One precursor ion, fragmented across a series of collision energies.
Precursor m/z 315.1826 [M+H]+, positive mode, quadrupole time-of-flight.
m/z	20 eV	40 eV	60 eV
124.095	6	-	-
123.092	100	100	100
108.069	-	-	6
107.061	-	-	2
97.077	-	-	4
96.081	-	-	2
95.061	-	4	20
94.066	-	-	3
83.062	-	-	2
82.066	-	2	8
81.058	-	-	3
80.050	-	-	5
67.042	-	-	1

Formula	C17H22N4O2
Smiles	CCc1nn(C)cc1CNc1nc2cc(CCOC)ccc2o1
